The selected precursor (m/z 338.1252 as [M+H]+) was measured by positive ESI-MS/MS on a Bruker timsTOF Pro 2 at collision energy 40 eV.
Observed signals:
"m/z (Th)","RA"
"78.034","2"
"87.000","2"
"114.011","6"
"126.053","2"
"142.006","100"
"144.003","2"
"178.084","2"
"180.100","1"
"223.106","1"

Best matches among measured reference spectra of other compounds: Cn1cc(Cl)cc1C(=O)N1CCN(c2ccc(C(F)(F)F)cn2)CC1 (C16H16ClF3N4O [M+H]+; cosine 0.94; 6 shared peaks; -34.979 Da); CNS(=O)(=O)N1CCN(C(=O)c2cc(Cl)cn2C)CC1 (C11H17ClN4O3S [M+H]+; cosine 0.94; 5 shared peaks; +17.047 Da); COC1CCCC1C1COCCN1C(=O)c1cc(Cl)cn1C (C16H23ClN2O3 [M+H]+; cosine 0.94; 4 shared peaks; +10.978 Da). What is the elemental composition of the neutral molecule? C14H19ClF3N3O. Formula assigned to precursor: C14H20ClF3N3O+. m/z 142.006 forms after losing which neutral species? C8H15F3N2. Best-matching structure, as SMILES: Cn1cc(Cl)cc1C(=O)NCC1CCCN(CC(F)(F)F)C1. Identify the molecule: 4-chloro-1-methyl-N-{[1-(2,2,2-trifluoroethyl)piperidin-3-yl]methyl}-1H-pyrrole-2-carboxamide.
